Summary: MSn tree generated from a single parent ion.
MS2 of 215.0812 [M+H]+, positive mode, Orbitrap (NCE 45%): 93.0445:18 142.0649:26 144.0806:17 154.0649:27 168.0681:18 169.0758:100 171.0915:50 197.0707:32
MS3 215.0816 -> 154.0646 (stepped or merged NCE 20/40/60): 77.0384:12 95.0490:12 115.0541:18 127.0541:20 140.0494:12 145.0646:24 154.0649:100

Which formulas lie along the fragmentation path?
C12H11N2O2+ -(CH3NO2)-> C11H8N+
Proposed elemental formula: C12H10N2O2. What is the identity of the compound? 3-amino-2-phenylpyridine-4-carboxylic acid. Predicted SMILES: Nc1c(C(=O)O)ccnc1-c1ccccc1.
